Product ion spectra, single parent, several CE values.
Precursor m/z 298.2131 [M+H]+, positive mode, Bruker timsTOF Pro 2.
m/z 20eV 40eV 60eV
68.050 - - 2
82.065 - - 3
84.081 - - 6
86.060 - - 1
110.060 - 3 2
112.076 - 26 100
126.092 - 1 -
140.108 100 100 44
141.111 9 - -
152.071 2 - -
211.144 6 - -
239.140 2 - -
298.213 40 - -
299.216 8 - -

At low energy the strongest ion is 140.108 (C8H14NO+), but at high energy 112.076 (C6H10NO+) outgrows it.
1. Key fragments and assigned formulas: 140.108 C8H14NO+, 112.076 C6H10NO+
2. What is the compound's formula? C15H27N3O3
3. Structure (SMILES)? C1CC(C(=O)NCCC(=O)NC(C)C)(N2CCOCC2)C1
